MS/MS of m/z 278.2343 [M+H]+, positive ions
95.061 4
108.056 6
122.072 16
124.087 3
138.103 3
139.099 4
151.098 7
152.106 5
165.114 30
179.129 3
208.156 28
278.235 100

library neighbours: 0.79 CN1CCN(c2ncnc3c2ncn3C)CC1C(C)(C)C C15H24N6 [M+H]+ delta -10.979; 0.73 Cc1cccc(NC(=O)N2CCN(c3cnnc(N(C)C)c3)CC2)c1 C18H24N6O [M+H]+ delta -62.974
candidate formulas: C15H27N5 (+1.4 ppm), C12H28FN5O (-2.8 ppm), C14H32ClN3 (-5.2 ppm), C14H31NO4 (+6.2 ppm)
formula: C15H27N5
fragments: 208.156 C10H18N5+, 165.114 C8H13N4+, 122.072 C6H8N3+
smiles: CCC(C)(C)N1CCN(c2ccnc(N(C)C)n2)CC1
instrument: Bruker timsTOF Pro 2
collision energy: stepped 20/40/60 eV
ccs: 173.3
